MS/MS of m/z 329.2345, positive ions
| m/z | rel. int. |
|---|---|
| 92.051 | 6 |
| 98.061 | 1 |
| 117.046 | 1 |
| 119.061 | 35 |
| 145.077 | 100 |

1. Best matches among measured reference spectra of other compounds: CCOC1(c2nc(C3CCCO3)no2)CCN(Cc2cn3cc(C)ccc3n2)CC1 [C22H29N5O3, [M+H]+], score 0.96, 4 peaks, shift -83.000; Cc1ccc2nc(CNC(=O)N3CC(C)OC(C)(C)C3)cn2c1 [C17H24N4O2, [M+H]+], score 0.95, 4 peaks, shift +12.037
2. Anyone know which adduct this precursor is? [M+H]+
3. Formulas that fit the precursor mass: C16H29FN4O2 (-0.7 ppm), C19H28N4O (+2.8 ppm), C16H32N4OS (-7.5 ppm); 13 CHNOPSFCl formulas within 10 ppm
4. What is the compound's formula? C19H28N4O
5. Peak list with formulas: 145.077 C9H9N2+, 119.061 C7H7N2+, 92.051 C6H6N+
6. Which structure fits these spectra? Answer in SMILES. Cc1ccc2nc(CNC(=O)N3CCCC3CC(C)(C)C)cn2c1
7. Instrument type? Bruker timsTOF Pro 2
8. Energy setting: 60 eV
9. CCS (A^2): 187.5
